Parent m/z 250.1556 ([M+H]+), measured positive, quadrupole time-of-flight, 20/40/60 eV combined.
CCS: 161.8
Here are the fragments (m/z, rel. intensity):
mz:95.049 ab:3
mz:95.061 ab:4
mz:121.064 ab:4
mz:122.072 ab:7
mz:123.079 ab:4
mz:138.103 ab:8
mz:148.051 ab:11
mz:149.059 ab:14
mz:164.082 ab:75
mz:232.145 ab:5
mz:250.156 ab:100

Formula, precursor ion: C13H20N3O2+. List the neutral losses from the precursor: H2O (water) to 232.145. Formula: C13H19N3O2. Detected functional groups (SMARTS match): carboxylic acid, pyrimidine. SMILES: CC(C)c1nccc(NC2CCCC2C(=O)O)n1.
